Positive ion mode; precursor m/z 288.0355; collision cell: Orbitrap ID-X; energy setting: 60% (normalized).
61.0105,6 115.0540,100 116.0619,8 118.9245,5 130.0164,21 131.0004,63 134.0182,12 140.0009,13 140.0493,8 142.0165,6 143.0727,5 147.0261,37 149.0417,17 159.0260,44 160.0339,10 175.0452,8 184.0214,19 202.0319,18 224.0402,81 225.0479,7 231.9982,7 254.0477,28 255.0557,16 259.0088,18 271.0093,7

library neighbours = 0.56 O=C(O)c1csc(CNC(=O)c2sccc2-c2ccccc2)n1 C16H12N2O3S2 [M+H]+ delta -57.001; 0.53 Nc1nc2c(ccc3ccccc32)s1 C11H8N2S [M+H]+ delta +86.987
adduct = [M+H-H2O]+
formula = C14H12ClN3OS
fragments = 159.0260 C10H7S+, 147.0261 C9H7S+, 130.0164 C4H5ClN3+
groups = alcohol, benzene ring, thiophene, pyrimidine, aryl chloride
smiles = OC(CNc1ncc(Cl)cn1)c1csc2ccccc12
